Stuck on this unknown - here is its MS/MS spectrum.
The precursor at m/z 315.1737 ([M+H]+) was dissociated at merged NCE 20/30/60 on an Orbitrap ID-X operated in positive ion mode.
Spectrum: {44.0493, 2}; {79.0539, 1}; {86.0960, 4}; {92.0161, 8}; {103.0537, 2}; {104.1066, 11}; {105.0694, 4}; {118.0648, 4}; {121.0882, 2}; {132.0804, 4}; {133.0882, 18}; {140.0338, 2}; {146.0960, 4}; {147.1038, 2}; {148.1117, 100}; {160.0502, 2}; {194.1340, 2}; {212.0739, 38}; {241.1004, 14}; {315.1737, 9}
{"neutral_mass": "314.1664", "fragments": "241.1004 C11H17N2O2S+, 212.0739 C10H14NO2S+, 148.1117 C10H14N+, 146.0960 C10H12N+, 133.0882 C9H11N+, 132.0804 C9H10N+, 104.1066 C5H14NO+, 92.0161 C2H6NOS+", "formula": "C15H26N2O3S", "smiles": "CC(NCCC(C)(C)O)c1ccc(S(=O)(=O)N(C)C)cc1"}
